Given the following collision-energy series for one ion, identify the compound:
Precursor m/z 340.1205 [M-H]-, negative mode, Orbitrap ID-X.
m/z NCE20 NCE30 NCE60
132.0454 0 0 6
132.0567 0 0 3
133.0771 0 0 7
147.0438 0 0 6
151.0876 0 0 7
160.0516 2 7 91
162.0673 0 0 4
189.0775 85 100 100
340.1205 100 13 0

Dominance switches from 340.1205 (C17H15FN5O2-) to 189.0775 (C9H9N4O-) across the collision energy range.
Question: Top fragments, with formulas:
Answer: 189.0775 C9H9N4O-, 160.0516 C8H6N3O-
Question: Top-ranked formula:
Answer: C17H16FN5O2
Question: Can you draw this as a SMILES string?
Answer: O=C(NCc1ccc(F)cc1)N1CCc2nc3cc[nH]n3c(=O)c2C1
